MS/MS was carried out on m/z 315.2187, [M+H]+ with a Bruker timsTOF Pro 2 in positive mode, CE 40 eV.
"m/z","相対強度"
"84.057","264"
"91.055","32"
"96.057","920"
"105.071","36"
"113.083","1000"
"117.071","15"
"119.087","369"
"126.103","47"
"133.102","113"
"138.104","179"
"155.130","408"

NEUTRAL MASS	314.2107
PRECURSOR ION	C18H27N4O+
FRAGMENTS	155.130 C7H15N4+, 113.083 C4H9N4+, 96.057 C4H6N3+
DIAGNOSTIC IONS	91.055 = benzyl/tropylium
FORMULA	C18H26N4O
RDBE	8
GROUPS	amide; benzene ring
SMILES	CCc1ccc(CCC(=O)NCCc2nncn2C(C)C)cc1
